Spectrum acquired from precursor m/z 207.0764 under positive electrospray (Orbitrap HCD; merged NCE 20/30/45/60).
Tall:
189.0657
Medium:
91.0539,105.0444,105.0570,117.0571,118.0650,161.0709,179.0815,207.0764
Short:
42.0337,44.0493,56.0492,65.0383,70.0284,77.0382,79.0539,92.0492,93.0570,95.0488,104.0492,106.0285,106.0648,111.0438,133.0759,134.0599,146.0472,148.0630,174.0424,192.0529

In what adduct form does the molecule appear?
[M+H]+
Based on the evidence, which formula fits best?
C10H10N2O3
Give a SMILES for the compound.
O=C(O)c1cccc(N2CCNC2=O)c1
